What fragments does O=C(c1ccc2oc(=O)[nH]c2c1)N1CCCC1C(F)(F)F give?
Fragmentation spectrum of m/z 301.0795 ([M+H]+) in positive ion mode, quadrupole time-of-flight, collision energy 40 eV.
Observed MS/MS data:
up to 5%: 281.0721 [C13H11F2N2O3+],124.0376 [C4H5F3N+],239.0250,77.0199 [C3H3F2+],138.0529 [C5H7F3N+]. 5 to 30%: 134.0239 [C7H4NO2+],103.0360 [C5H5F2+],166.0486 [C6H7F3NO+],106.0286 [C6H4NO+],123.0416 [C5H6F3+]. over 30%: 162.0191 [C8H4NO3+].
